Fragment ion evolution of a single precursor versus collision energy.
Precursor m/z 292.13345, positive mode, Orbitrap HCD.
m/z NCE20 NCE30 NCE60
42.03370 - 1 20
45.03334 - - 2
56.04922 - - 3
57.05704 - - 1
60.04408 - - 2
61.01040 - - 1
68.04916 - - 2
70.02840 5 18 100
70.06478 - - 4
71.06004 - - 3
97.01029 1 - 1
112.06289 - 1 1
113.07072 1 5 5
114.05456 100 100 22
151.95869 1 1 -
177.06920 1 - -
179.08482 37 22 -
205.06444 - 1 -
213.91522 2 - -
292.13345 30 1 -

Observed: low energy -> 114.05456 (C5H8NO2+) base peak; high energy -> 70.02840 (C3H4NO+) base peak.
{"adduct": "[M+H]+", "formula": "C11H21N3O4S", "smiles": "CCS(=O)(=O)N1CCN(C(=O)N2CCOCC2)CC1"}
